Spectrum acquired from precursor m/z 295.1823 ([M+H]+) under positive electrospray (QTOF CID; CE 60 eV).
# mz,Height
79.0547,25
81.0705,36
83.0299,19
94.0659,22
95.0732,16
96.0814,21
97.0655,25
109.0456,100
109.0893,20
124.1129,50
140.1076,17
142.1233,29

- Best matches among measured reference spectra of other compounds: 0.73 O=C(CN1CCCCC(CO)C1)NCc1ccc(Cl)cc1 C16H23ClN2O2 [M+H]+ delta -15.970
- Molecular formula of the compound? C16H23FN2O2
- Annotated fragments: 124.1129 C8H14N+; 109.0456 C7H6F+; 81.0705 C6H9+
- Rings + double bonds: 6
- Which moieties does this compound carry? amide; alcohol; tertiary amine; benzene ring; piperidine; aryl fluoride
- What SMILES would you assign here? c1cc(F)ccc1CNC(=O)CN1CCC(C(C)O)CC1
